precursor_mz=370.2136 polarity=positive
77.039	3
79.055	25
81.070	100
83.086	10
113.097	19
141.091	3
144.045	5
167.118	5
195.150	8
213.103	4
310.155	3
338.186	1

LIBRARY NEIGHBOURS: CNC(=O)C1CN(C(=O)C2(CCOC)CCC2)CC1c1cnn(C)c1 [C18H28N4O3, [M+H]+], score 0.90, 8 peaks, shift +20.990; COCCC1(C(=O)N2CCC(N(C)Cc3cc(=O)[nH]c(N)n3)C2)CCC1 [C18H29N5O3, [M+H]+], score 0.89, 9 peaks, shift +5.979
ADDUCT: [M+H]+
FORMULA: C21H27N3O3
SMILES: COCCC1(C(=O)N2CCN(C(=O)c3cc4ccccc4[nH]3)CC2)CCC1
INSTRUMENT: Bruker timsTOF Pro 2
COLLISION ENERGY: 40 eV
CCS: 190.5
